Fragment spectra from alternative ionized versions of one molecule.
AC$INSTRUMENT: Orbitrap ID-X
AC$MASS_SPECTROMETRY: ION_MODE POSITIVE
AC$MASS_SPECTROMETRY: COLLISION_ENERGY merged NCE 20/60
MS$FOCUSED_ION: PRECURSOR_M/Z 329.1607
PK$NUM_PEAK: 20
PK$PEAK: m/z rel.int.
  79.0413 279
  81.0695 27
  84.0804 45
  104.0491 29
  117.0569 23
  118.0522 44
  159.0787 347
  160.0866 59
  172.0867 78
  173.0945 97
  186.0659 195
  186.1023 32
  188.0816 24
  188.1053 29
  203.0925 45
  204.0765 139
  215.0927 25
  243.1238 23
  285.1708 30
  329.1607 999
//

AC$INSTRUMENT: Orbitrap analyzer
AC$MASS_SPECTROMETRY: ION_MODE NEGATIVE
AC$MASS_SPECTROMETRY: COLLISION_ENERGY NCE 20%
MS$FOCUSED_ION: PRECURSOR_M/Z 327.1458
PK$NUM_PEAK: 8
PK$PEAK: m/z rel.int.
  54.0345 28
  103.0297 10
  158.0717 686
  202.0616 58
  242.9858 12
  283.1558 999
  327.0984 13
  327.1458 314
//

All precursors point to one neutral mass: 328.1534 from 329.1607 as [M+H]+, 328.1531 from 327.1458 as [M-H]-.
What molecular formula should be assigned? C17H20N4O3. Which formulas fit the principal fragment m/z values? from the [M-H]- precursor, 283.1558 C16H19N4O-; 202.0616 C10H8N3O2-; 158.0717 C9H8N3-. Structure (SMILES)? Cn1nc(-c2ccncc2)cc1C(=O)N1CCCCC1CC(=O)O.
